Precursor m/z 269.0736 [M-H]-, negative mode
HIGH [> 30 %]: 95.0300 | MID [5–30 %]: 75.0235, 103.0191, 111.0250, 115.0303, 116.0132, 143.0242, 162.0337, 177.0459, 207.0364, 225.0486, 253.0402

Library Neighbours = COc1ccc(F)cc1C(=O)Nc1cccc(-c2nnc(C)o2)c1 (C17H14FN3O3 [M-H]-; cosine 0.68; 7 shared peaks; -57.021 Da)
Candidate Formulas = C7H13ClF2N6O (+0.5 ppm), C15H11FN2O2 (+1.6 ppm), C8H19N2O4PS (+2.1 ppm), C10H12ClFN6 (+4.7 ppm); 30 CHNOPSFCl formulas within 10 ppm
Formula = C15H11FN2O2
Smiles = COc1ccc(F)cc1C(=O)Nc1ccc(C#N)cc1
Name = N-(4-cyanophenyl)-5-fluoro-2-methoxybenzamide
Instrument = Bruker timsTOF Pro 2
Collision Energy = 60 eV
Ccs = 159.4
